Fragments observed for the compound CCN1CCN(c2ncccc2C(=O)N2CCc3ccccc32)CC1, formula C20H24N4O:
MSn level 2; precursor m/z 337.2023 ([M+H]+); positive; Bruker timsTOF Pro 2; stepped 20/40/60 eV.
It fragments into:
  218.129/100 (C12H16N3O+)
  337.202/72 (C20H25N4O+)
  161.070/62 (C9H9N2O+)
  335.189/56
  84.081/31 (C5H10N+)
  147.055/17 (C8H7N2O+)
  115.086/11
  144.082/11
  175.087/10 (C10H11N2O+)
  119.062/9 (C7H7N2+)
  132.082/7 (C9H10N+)
  93.044/7 (C5H5N2+)
Ion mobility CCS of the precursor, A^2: 178.1
